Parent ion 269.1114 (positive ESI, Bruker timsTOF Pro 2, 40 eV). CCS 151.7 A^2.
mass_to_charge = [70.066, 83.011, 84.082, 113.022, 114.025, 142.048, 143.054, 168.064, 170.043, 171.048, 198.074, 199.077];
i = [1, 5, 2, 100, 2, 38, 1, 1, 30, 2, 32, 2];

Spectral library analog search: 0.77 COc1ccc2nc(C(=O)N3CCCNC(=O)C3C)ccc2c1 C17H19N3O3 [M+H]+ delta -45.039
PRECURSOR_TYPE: [M+H]+
Formula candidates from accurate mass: C10H15F3N2O3 (+2.4 ppm), C16H16N2S (+2.6 ppm), C13H14F2N2O2 (+6.7 ppm), C8H12F4N6 (-6.8 ppm); 22 CHNOPSFCl formulas within 10 ppm
Molecular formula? C10H15F3N2O3
Give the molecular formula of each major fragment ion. 198.074 C7H11F3NO2+; 170.043 C5H7F3NO2+; 142.048 C4H7F3NO+; 113.022 C3H4F3O+; 83.011 C2H2F3+
Structure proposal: CC1C(=O)NCCCN1C(=O)COCC(F)(F)F
Name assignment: 3-methyl-4-[2-(2,2,2-trifluoroethoxy)acetyl]-1,4-diazepan-2-one
